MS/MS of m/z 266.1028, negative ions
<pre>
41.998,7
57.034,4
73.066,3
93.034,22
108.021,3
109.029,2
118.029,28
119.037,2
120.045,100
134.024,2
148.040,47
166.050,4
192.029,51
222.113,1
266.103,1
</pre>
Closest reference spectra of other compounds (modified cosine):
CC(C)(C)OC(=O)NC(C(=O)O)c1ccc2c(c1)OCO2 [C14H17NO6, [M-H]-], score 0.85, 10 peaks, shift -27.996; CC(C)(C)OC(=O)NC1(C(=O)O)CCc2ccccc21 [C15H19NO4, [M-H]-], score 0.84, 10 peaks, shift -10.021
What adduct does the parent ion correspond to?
[M-H]-
Monoisotopic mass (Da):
267.1107
Molecular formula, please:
C13H17NO5
What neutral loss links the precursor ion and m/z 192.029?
C4H10O
What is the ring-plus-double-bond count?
6
Identify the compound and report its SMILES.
CC(C)(C)OC(=O)NC(C(=O)O)c1ccc(O)cc1
Instrument:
Orbitrap ID-X
Which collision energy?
merged NCE 15/20/60
